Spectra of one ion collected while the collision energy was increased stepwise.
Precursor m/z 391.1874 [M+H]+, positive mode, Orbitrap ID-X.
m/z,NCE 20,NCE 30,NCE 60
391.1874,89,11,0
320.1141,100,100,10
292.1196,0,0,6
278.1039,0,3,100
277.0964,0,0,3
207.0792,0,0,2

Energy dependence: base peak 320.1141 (C17H14N5O2+) at low CE -> 278.1039 (C15H12N5O+) at high CE.
What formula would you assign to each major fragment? 320.1141 C17H14N5O2+, 278.1039 C15H12N5O+. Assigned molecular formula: C21H22N6O2. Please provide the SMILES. COc1ccc(-c2cc3c4nnc(CCC(=O)N5CCCC5)n4ccn3n2)cc1. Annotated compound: 3-[9-(4-METHOXYPHENYL)PYRAZOLO[1,5-A][1,2,4]TRIAZOLO[3,4-C]PYRAZIN-3-YL]-1-(1-PYRROLIDINYL)-1-PROPANONE.
